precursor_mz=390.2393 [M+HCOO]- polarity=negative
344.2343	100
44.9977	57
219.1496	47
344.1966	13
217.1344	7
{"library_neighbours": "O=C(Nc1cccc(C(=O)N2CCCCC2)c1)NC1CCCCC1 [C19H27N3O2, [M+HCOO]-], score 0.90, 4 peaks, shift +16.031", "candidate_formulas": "C15H32ClN7 (+0.9 ppm), C20H31N3O2 (-1.5 ppm), C13H28FN9O (+2.9 ppm), C13H31N9S (-3.5 ppm); 7 CHNOPSFCl formulas within 5 ppm", "formula": "C20H31N3O2", "precursor_ion": "C21H32N3O4-", "fragments": "344.2343 C20H30N3O2-, 219.1496 C13H19N2O-, 217.1344 C13H17N2O-", "name": "4-{[(cyclohexylamino)carbonyl]amino}-N,N-dipropylbenzamide", "smiles": "CCCN(CCC)C(=O)c1ccc(NC(=O)NC2CCCCC2)cc1", "instrument": "Orbitrap ID-X", "collision_energy": "NCE 20%"}
